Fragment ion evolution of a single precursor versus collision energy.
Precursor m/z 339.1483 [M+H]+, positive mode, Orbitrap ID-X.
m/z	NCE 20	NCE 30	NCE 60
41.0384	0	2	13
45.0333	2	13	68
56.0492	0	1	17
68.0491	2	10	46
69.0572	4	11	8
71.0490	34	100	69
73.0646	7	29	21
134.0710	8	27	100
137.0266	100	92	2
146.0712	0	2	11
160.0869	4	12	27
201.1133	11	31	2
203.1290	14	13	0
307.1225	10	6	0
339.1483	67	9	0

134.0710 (C7H8N3+) becomes the base peak at high energy, while 137.0266 (C4H9O3S+) holds that role at low energy.
FORMULA: C15H22N4O3S
SMILES: C1CN(S(=O)(=O)CCCOC)CCN1c1nccc(C)c1C#N
